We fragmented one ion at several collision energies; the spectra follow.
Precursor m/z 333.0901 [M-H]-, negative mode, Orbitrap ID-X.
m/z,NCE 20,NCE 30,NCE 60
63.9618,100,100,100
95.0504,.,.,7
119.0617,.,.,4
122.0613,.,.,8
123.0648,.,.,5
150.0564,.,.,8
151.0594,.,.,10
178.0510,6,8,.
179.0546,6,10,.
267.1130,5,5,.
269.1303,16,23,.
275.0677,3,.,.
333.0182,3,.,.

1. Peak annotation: 269.1303 C16H17N2O2-; 63.9618 O2S-
2. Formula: C16H18N2O4S
3. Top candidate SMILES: Cc1cc(C(=O)Nc2ccc(N3CCCS3(=O)=O)cc2)c(C)o1
